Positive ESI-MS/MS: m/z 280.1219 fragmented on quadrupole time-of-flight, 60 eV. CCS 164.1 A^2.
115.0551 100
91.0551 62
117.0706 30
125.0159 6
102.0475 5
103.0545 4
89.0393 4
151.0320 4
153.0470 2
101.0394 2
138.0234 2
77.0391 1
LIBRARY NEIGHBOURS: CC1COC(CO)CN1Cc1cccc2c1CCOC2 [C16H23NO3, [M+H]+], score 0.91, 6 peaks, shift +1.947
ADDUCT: [M+H]+
CANDIDATE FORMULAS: C14H18ClN3O (+2.8 ppm), C9H15F6N3 (-8.6 ppm), C7H14F5N5O (+9.9 ppm); 23 CHNOPSFCl formulas within 10 ppm
FORMULA: C14H18ClN3O
PRECURSOR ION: C14H19ClN3O+
FRAGMENTS: 151.0320 C9H8Cl+; 125.0159 C7H6Cl+; 117.0706 C9H9+; 115.0551 C9H7+; 103.0545 C8H7+; 102.0475 C8H6+; 91.0551 C7H7+; 89.0393 C7H5+
GROUPS: benzene ring, aryl chloride
SMILES: c1ccc(Cl)c(CNc2nnc(CCC)o2)c1CC
